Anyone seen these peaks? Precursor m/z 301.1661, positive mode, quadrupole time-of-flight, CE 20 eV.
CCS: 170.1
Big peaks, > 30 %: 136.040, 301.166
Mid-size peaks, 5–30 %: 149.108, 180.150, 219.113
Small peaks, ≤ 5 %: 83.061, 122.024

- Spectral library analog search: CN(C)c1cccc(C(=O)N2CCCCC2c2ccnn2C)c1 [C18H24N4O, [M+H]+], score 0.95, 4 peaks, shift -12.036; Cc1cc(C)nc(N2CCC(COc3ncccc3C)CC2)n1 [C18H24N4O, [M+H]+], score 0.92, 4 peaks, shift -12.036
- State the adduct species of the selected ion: [M+H]+
- Neutral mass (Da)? 300.1586
- Neutral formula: C16H20N4O2
- Unsaturation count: 9
- Assigned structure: Cn1nccc1C1CCCCN1C(=O)c1cccnc1OC
